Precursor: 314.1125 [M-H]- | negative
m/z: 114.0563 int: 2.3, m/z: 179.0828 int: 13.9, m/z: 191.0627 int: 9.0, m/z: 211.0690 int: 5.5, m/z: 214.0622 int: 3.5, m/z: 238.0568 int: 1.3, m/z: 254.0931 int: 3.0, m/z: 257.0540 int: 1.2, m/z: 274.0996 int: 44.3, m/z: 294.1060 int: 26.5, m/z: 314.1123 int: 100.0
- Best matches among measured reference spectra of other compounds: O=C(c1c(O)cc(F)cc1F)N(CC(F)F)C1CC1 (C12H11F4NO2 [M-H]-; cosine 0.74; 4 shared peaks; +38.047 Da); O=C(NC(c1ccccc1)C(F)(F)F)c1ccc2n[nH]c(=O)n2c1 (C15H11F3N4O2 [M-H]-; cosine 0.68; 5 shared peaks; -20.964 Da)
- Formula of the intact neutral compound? C14H16F3N3O2
- Predicted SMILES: O=C(CN(C(=O)c1c[nH]c(C(F)(F)F)c1)C1CC1)NC1CC1
- Name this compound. N-cyclopropyl-2-{N-cyclopropyl-1-[5-(trifluoromethyl)-1H-pyrrol-3-yl]formamido}acetamide
- Which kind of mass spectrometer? Bruker timsTOF Pro 2
- Which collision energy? 20 eV
- Collision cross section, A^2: 170.0
